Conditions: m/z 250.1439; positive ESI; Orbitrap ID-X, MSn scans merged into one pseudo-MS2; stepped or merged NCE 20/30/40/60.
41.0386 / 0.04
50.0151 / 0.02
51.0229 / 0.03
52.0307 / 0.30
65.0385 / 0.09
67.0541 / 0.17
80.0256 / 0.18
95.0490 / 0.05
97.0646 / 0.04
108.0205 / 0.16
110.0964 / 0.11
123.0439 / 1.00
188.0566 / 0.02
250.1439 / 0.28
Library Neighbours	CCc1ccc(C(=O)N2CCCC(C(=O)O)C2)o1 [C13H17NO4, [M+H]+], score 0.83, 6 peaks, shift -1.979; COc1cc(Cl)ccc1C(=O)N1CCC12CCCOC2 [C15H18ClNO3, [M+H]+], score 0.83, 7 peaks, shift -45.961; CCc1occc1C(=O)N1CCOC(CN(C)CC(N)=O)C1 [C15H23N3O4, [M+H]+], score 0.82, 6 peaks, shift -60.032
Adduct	[M+H-H2O]+
Candidate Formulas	C14H21NO4 (+0.5 ppm), C9H22ClN5O2 (+3.7 ppm), C8H22N5O3P (+4.3 ppm); 7 CHNOPSFCl formulas within 5 ppm
Formula	C14H21NO4
Fragments	123.0439 C7H7O2+, 110.0964 C7H12N+, 108.0205 C6H4O2+, 95.0490 C6H7O+, 80.0256 C5H4O+, 67.0541 C5H7+, 65.0385 C5H5+, 52.0307 C4H4+
Groups	amide, alcohol, furan
Name	2-ethyl-N-[(4-hydroxyoxan-4-yl)methyl]-N-methylfuran-3-carboxamide
Smiles	CCc1occc1C(=O)N(C)CC1(O)CCOCC1
